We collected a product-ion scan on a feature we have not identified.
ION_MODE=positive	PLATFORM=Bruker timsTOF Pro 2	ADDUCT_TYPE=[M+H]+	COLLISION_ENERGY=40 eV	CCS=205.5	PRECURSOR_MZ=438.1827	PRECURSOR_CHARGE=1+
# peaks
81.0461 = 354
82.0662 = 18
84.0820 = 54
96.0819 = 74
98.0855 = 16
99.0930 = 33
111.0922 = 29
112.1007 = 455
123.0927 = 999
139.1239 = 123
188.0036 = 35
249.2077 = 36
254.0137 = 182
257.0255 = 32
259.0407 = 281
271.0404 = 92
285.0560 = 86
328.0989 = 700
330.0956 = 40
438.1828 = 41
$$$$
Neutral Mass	437.1749
Precursor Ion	C21H30Cl2N5O+
Fragments	328.0989 C15H20Cl2N3O+, 259.0407 C11H13Cl2N2O+, 123.0927 C7H11N2+, 112.1007 C6H12N2+, 81.0461 C4H5N2+
Formula	C21H29Cl2N5O
Rdbe	9
Groups	amide, tertiary amine, benzene ring, imidazole, aryl chloride
Smiles	CC(C(=O)Nc1cc(Cl)ccc1Cl)N1CCCN(Cc2nccn2C(C)C)CC1
